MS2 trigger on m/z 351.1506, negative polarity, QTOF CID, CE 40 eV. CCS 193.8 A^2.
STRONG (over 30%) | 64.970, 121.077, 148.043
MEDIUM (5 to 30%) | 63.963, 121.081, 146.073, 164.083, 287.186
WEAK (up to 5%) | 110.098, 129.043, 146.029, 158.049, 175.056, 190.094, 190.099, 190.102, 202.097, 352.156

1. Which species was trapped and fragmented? [M-H]-
2. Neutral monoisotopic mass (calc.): 352.1569
3. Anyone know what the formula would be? C16H24N4O3S
4. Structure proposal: CN(C)c1ccc(C(=O)N2CC(S(=O)(=O)NC3CCCC3)C2)cn1
